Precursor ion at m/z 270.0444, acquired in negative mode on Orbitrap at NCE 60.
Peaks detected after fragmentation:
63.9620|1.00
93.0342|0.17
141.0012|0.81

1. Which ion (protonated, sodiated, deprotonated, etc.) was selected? [M-H]-
2. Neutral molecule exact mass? 271.0514
3. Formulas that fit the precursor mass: C11H13NO5S (+0.9 ppm), C10H11FN3O3P (-2.0 ppm), C12H9N5OS (-4.1 ppm), C6H8F3N5O4 (-4.3 ppm); 16 CHNOPSFCl formulas within 5 ppm
4. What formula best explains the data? C11H13NO5S
5. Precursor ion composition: C11H12NO5S-
6. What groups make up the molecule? carboxylic acid; alcohol; sulfonamide; benzene ring; pyrrolidine
7. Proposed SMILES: O=C(O)C1CC(O)CN1S(=O)(=O)c1ccccc1
